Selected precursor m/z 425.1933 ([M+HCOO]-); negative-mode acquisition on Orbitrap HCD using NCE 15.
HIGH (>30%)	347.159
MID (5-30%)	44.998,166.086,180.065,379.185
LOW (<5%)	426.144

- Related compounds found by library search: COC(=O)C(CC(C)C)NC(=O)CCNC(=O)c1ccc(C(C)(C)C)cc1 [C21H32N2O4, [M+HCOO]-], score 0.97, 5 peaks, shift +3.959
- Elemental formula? C19H28N2O6
- Major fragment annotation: 44.998 CHO2-
- What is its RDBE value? 7
- Compound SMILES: COC(=O)C(CC(C)C)NC(=O)CCNC(=O)c1ccc(OC)c(OC)c1
- Which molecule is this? methyl N-)(3,4-dimethoxyphenyl)carbonyl(-beta-alanylleucinate
